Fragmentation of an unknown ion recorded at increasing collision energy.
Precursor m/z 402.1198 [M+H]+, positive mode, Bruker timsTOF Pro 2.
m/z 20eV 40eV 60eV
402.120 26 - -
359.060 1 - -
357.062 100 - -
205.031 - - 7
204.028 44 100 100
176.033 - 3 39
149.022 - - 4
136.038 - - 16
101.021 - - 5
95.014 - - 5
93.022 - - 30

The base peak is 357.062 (C16H13ClF3N2O2+) when the collision energy is low and 204.028 (C8H5F3NO2+) when it is high.
{"formula": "C18H19ClF3N3O2", "name": "N-[2-(2-chlorophenyl)-2-(dimethylamino)ethyl]-6-(2,2,2-trifluoroethoxy)pyridine-3-carboxamide", "smiles": "CN(C)C(CNC(=O)c1ccc(OCC(F)(F)F)nc1)c1ccccc1Cl"}
